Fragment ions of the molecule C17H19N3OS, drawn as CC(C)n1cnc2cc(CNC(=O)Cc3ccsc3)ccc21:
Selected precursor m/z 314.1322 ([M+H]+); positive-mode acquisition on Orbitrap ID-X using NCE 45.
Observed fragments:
strong (>30%): 131.0603 [C8H7N2+]
medium (5-30%): 173.1074 [C11H13N2+] 272.0855 [C14H14N3OS+]
weak (<5%): 119.0602 [C7H7N2+] 174.0662 [C9H8N3O+] 314.1322 [C17H20N3OS+]
